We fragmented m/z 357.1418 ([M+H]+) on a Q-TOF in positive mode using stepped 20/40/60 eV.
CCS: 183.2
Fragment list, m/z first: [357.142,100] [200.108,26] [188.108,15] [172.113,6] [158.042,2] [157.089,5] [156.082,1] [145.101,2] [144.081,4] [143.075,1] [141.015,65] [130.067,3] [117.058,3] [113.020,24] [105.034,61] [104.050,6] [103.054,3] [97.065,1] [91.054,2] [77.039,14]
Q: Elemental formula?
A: C20H18F2N2O2
Q: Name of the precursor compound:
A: 3,5-difluoro-N-[2-methyl-2-(2-phenyl-1,3-oxazol-4-yl)propyl]benzamide
Q: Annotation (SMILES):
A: CC(C)(CNC(=O)c1cc(F)cc(F)c1)c1coc(-c2ccccc2)n1
